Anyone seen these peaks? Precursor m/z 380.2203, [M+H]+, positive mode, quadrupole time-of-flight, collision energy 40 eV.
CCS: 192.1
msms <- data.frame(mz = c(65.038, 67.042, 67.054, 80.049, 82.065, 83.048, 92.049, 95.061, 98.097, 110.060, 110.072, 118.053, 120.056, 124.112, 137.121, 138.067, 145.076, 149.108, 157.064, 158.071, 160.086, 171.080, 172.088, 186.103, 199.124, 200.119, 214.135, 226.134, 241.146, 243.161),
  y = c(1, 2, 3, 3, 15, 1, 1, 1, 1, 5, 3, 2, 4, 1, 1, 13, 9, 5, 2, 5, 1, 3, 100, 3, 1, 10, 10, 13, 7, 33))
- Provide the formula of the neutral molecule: C20H25N7O
- Double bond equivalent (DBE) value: 12
- Annotation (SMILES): CC1(C)Cc2c(cnn2-c2ccccn2)CN(C(=O)CCCc2c[nH]nn2)C1
